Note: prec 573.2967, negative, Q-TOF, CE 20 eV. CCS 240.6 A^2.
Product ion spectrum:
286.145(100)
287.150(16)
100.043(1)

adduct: [2M-H]-
formula: C17H21NO3
precursor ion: C34H41N2O6-
fragments: 286.145 C17H20NO3-
